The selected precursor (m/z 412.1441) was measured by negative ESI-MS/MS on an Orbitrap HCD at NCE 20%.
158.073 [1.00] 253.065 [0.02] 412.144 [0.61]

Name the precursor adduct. [M-H]-. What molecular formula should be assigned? C20H23N5O3S. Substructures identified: amide, sulfonamide, benzene ring, pyridine, pyrazole. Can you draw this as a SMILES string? C(=O)(NCCn1nc(-c2cccnc2)cc1C)c1ccc(S(=O)(=O)N(C)C)cc1.
